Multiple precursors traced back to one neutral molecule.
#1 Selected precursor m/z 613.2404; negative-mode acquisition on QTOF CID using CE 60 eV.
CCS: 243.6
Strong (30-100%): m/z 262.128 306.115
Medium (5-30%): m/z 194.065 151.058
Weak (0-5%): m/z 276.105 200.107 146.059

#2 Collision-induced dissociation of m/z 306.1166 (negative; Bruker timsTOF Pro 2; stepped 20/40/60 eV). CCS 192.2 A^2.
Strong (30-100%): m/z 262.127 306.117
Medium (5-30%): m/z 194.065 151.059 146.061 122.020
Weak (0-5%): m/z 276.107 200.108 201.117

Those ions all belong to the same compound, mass 307.1238 from 613.2404 as [2M-H]-, 307.1239 from 306.1166 as [M-H]-.
1. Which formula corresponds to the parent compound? C16H21NO3S
2. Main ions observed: from the [2M-H]- precursor, 306.115 C16H20NO3S-; 262.128 C15H20NOS-; 194.065 C10H12NOS-; 151.058 C9H11S-
3. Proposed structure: OC(=O)C1(C)CCN(C(=O)c2ccc(CSCC)cc2)C1
4. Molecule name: 1-{4-[(ethylsulfanyl)methyl]benzoyl}-3-methylpyrrolidine-3-carboxylic acid
